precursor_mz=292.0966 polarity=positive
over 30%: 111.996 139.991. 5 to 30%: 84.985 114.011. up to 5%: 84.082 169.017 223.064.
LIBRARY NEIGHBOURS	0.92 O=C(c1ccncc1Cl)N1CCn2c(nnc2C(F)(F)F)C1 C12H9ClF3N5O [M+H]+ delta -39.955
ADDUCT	[M+H]+
CANDIDATE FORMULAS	C13H14ClN5O (+2.2 ppm), C8H19FNO7P (+3.5 ppm), C13H16F3NOS (-3.9 ppm), C12H19Cl2N3O (-4.1 ppm); 43 CHNOPSFCl formulas within 10 ppm
FORMULA	C13H14ClN5O
PRECURSOR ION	C13H15ClN5O+
SMILES	c1(Cl)cnccc1C(=O)N1CCCC(n2ccnn2)C1
INSTRUMENT	Bruker timsTOF Pro 2
COLLISION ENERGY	40 eV
CCS	163.6
